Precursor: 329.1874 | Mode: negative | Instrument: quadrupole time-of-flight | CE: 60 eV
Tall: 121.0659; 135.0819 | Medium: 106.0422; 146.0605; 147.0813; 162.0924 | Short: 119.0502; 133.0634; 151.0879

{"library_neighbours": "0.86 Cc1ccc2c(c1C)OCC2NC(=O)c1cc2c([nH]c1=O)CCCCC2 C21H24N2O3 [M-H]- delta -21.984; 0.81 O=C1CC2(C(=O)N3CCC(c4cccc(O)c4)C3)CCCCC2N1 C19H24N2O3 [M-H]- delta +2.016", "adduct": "[M-H]-", "formula": "C19H26N2O3", "fragments": "147.0813 C10H11O-; 135.0819 C9H11O-; 121.0659 C8H9O-", "groups": "amide; benzene ring", "smiles": "CC(=O)NC1(C(=O)NC2COc3c2ccc(C)c3C)CCCCC1"}
